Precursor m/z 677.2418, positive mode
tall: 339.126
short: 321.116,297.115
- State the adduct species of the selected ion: [2M+H]+
- What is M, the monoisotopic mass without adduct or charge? 338.1179
- Top-ranked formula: C18H15FN4O2
- What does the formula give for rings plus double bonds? 13
- Instrument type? Bruker timsTOF Pro 2
- Energy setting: 40 eV
- CCS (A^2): 242.4
